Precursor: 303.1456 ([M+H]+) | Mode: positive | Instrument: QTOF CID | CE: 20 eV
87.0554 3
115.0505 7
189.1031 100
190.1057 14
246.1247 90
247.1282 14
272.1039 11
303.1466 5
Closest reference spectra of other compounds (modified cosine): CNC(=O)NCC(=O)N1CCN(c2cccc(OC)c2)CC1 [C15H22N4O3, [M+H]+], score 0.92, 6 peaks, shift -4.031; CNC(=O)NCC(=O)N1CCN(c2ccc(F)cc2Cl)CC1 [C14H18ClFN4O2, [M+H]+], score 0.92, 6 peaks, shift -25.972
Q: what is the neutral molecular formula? C15H18N4O3
Annotation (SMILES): CNC(=O)NCC(=O)Nc1ccc(-c2nc(C)c(C)o2)cc1
